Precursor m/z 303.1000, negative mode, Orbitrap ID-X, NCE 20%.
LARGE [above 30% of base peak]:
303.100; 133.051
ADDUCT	[M-H]-
FORMULA	C16H12N6O
GROUPS	amide, benzene ring, pyridine
SMILES	c1cc2nnc(C)n2nc1C(=O)Nc1cccc2ncccc12
